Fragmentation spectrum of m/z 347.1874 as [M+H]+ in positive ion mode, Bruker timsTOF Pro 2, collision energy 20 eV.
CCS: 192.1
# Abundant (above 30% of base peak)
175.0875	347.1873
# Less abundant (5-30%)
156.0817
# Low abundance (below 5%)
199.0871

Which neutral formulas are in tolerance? C21H22N4O (+2.2 ppm), C15H24F2N4O3 (-4.4 ppm), C12H25F3N4O4 (-7.7 ppm), C14H27N4O4P (+9.0 ppm); 45 CHNOPSFCl formulas within 10 ppm. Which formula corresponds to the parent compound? C21H22N4O. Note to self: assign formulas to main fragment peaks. 175.0875 C10H11N2O+, 156.0817 C11H10N+. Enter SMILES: O=C(NCCc1cccc2cccnc12)c1ccc(NCC2CC2)nc1.
